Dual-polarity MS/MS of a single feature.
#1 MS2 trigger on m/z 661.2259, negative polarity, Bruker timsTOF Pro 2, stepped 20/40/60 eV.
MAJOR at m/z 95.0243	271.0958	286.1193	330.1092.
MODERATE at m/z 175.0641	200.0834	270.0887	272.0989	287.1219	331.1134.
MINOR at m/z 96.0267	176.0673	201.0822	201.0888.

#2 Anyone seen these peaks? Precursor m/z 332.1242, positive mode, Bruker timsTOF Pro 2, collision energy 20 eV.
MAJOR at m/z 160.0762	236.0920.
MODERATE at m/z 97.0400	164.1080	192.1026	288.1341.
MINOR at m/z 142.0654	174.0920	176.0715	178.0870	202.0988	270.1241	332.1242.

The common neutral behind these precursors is 331.1166 from 661.2259 as [2M-H]-, 331.1169 from 332.1242 as [M+H]+.
Suggest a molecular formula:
C16H17N3O5
Annotate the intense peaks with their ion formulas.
from the [2M-H]- precursor, 330.1092 C16H16N3O5-, 286.1193 C15H16N3O3-, 270.0887 C14H12N3O3-, 200.0834 C11H10N3O-, 95.0243 C4H3N2O-
Proposed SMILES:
COC(C)(C(=O)O)C(=O)Nc1cccc(Cn2cccnc2=O)c1
